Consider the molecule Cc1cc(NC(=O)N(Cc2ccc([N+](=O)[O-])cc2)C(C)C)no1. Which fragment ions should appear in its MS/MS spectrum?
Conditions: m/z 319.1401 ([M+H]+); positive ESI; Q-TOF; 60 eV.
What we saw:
ProductMz, int, Ion
69.993, 4, 
77.039, 9, C6H5+
78.047, 100, C6H6+
89.039, 19, C7H5+
99.056, 6, C4H7N2O+
105.057, 2, C7H7N+
106.041, 8, C5H4N3+
107.049, 5, 
125.035, 6, C5H5N2O2+
132.045, 2, 
145.076, 3, C9H9N2+
Ion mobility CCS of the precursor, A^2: 176.0
